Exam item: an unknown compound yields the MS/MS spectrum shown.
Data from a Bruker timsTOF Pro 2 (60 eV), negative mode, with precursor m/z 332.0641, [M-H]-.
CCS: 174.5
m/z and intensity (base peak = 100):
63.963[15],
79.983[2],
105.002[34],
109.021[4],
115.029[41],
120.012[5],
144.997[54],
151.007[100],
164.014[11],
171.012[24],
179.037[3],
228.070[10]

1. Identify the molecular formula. C13H17ClFN3O2S
2. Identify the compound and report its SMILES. c1c(Cl)cnc(NC2CCN(S(=O)(=O)C3CC3)CC2)c1F
